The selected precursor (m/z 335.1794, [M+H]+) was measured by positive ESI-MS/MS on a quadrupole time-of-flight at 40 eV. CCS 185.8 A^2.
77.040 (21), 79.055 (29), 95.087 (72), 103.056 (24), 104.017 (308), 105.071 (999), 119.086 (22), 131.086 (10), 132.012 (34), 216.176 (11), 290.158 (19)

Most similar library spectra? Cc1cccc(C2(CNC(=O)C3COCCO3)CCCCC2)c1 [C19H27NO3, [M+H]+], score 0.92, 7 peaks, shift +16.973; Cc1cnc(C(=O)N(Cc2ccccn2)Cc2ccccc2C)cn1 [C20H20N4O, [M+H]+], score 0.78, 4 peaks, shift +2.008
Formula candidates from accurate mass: C18H26N2O2S (+1.9 ppm), C10H23ClN10O (-7.1 ppm), C8H21F3N8O3 (+9.7 ppm); 40 CHNOPSFCl formulas within 10 ppm
Proposed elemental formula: C18H26N2O2S
For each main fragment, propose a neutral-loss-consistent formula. 132.012 C4H6NO2S+; 105.071 C8H9+; 104.017 C3H6NOS+; 95.087 C7H11+
How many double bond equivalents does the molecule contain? 7
What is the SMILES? Cc1cccc(C2(CNC(=O)CSCC(N)=O)CCCCC2)c1
